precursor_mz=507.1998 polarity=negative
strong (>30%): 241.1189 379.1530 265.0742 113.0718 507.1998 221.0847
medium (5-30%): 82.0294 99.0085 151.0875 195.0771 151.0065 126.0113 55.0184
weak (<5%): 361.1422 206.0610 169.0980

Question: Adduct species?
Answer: [M-H]-
Question: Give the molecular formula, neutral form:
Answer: C24H33ClN4O6
Question: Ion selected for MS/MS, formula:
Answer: C24H32ClN4O6-
Question: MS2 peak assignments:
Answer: 379.1530 C18H24ClN4O3-, 265.0742 C13H14ClN2O2-, 241.1189 C11H17N2O4-, 221.0847 C12H14ClN2-, 151.0875 C8H11N2O-, 113.0718 C5H9N2O-, 99.0085 C4H3O3-, 82.0294 C4H4NO-
Question: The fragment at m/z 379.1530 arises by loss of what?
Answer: C6H8O3
Question: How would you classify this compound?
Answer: Carboxylic acids and derivatives / Amino acids, peptides, and analogues
Question: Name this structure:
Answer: Belnacasan
Question: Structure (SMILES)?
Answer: CCOC1OC(=O)CC1NC(=O)C1CCCN1C(=O)C(NC(=O)c1ccc(N)c(Cl)c1)C(C)(C)C
Question: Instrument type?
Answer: Orbitrap ID-X
Question: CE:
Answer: stepped or merged NCE 20/30/60
